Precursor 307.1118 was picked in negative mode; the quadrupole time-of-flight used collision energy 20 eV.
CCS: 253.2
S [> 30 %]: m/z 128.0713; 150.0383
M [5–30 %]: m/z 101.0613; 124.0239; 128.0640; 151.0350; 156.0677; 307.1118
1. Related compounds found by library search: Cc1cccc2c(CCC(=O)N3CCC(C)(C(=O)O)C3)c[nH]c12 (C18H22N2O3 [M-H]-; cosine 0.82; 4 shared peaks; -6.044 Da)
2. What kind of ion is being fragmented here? [M-H]-
3. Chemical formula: C15H20N2O3S
4. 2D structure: CCCC(NCC(=O)N1CCSc2ccccc21)C(=O)O
5. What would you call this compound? 2-{[2-(3,4-dihydro-2H-1,4-benzothiazin-4-yl)-2-oxoethyl]amino}pentanoic acid
